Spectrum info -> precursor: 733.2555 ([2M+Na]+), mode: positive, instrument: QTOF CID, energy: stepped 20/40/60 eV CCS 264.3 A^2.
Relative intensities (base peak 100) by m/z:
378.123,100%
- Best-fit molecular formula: C19H18FN3O3
- What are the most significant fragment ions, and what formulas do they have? 378.123 C19H18FN3NaO3+
